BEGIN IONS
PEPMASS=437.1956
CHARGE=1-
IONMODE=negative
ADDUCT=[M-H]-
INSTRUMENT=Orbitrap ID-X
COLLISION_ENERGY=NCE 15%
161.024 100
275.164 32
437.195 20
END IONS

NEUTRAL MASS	438.2042
FORMULA	C26H30O6
PRECURSOR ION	C26H29O6-
CLASS	Flavans
NP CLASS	Shikimates and Phenylpropanoids > Flavonoids > Flavanones
GROUPS	ketone, phenol, methoxy, benzene ring, prenyl
NAME	Kurarinone
SMILES	C=C(C)C(CC=C(C)C)Cc1c(O)cc(OC)c2c1OC(c1ccc(O)cc1O)CC2=O
REPORTED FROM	Sophora flavescens, Megaselia flavescens, Sophora alopecuroides
